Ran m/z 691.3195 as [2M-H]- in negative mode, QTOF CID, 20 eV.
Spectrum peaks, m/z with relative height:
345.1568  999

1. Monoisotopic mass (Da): 346.1641
2. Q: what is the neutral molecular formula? C17H22N4O4
3. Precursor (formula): C34H43N8O8-
4. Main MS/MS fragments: 345.1568 C17H21N4O4-
